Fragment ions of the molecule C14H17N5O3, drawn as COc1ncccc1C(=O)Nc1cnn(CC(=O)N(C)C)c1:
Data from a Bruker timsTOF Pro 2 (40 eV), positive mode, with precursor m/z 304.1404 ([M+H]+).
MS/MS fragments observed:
78.0339 8 C5H4N+
80.0496 5 C5H6N+
136.0400 100 C7H6NO2+
173.0590 3
174.0663 3
202.0621 6 C10H8N3O2+
203.0690 5
231.0882 5 C11H11N4O2+
CCS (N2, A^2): 173.9
